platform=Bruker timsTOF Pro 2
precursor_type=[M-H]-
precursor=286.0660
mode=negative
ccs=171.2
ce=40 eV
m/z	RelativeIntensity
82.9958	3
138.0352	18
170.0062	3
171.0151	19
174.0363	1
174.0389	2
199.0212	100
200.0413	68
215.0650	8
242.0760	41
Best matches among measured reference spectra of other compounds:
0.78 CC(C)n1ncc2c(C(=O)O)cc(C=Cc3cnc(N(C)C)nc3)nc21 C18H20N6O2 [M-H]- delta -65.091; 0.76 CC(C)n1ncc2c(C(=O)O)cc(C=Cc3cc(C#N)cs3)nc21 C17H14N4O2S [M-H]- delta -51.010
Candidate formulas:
C14H13N3O2S (+1.5 ppm), C11H11F2N3O4 (+5.3 ppm), C6H12ClF2N7O2 (+8.3 ppm); 41 CHNOPSFCl formulas within 10 ppm
Provide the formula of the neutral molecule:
C14H13N3O2S
What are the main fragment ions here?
242.0760 C13H12N3S-
Detected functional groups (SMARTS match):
carboxylic acid, pyridine, thiophene, pyrazole
SMILES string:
CC(C)n1ncc2c(C(=O)O)cc(-c3cccs3)nc21
